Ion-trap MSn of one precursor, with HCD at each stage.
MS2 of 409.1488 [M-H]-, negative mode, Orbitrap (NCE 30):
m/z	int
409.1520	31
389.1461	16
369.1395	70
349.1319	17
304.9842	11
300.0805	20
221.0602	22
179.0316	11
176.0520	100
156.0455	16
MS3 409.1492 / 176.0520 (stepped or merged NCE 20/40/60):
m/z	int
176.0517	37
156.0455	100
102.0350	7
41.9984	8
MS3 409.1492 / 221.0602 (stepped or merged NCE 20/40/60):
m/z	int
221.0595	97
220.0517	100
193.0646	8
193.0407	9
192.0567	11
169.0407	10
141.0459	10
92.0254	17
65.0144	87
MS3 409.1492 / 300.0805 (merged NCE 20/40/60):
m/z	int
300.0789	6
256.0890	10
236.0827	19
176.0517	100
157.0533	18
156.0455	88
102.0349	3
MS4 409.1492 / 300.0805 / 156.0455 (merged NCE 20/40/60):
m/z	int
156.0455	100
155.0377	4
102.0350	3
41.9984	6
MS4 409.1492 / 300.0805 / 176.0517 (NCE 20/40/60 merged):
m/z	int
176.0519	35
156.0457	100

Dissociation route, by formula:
C19H20F3N4O3-, minus C9H13F2N3O2 gives C10H7FNO-
formula: C19H21F3N4O3
smiles: O=C(Nc1ccn(CC(=O)N2CCOCC2)n1)c1ccccc1CCC(F)(F)F
